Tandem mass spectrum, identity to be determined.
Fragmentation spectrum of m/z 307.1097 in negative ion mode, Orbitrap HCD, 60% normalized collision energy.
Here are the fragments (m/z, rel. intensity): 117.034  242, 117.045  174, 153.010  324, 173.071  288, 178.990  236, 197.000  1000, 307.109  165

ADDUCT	[M-H]-
FORMULA	C17H21ClO3
SMILES	O=C(C=Cc1ccc(Cl)c(O)c1)OCCC1CCCCC1
